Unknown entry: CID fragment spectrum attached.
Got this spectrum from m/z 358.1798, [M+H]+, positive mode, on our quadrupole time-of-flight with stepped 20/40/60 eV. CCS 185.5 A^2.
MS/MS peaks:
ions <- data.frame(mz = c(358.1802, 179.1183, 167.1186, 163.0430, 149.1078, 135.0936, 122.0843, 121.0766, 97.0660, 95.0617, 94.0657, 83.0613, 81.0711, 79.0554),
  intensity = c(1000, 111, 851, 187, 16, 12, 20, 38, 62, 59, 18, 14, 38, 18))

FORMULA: C16H27N3O4S
NAME: N-{[(2R,3S)-2-(1-methyl-1H-pyrazol-5-yl)oxan-3-yl]methyl}-1-(oxan-4-yl)methanesulfonamide
SMILES: Cn1nccc1C1OCCCC1CNS(=O)(=O)CC1CCOCC1
